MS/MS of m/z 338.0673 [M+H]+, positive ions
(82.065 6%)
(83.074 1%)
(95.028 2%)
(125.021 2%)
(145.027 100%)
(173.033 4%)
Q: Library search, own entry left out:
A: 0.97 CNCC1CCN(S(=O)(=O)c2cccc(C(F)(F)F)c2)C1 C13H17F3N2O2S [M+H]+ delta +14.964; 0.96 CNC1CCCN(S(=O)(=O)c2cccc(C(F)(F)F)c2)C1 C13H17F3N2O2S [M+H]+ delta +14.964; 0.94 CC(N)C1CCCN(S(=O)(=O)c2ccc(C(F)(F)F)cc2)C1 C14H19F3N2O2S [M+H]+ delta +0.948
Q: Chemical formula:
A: C13H14F3NO4S
Q: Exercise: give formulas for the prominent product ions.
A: 145.027 C7H4F3+; 82.065 C5H8N+
Q: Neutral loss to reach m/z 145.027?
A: C6H11NO4S
Q: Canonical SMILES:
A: O=C(O)C1CCN(S(=O)(=O)c2cccc(C(F)(F)F)c2)CC1
Q: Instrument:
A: Bruker timsTOF Pro 2
Q: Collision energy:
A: 60 eV
Q: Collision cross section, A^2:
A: 166.3
